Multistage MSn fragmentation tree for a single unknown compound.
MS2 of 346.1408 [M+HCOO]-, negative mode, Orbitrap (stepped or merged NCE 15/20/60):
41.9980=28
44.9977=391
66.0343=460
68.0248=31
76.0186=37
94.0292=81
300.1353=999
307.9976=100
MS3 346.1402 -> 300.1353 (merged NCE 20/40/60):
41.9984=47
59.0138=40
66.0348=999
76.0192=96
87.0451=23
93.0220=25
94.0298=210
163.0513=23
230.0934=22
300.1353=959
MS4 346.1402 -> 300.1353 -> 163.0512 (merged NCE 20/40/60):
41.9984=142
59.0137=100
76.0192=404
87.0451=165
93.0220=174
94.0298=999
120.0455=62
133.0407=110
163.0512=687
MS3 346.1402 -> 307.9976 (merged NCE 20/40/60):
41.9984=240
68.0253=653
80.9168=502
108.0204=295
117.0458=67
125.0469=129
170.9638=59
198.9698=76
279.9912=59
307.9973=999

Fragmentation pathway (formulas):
C17H20N3O5- -(CH2O2)-> C16H18N3O3- -(C8H11NO)-> C8H7N2O2-
Question: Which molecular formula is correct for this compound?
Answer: C16H19N3O3
Question: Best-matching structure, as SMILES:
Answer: O=C(NCCn1cccc1)c1ccc(OC2CCOC2)nc1
Question: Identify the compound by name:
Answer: N-(2-(1H-pyrrol-1-yl)ethyl)-6-((tetrahydrofuran-3-yl)oxy)nicotinamide
